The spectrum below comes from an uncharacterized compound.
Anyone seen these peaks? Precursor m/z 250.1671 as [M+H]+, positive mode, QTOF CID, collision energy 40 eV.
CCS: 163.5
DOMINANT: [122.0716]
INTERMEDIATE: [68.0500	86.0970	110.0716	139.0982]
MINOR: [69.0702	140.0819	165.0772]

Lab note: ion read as [M+H]+, so M = 250.1671 - 1.0073 = 249.1598 Da.
Within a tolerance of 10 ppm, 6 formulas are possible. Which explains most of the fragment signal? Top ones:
C9H20FN5O2 -1.1 ppm, 15%
C10H24N3O2P -3.2 ppm, 21%
C12H19N5O +3.5 ppm, 100%
C12H27NS2 +5.3 ppm, 7%
C11H23NO5 +8.8 ppm, 7%
Formula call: C12H19N5O | +3.5 ppm | RDBE 6
Here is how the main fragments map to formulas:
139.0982 C6H11N4+, loss of C6H9NO
122.0716 C6H8N3+, loss of C6H12N2O
110.0716 C5H8N3+, loss of C7H12N2O
86.0970 C5H12N+, loss of C7H8N4O
68.0500 C4H6N+, loss of C8H14N4O
Everything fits CC1(C)CC1NC(=O)NCc1nc(C2CC2)n[nH]1, a C12H19N5O molecule.
Stereochemistry: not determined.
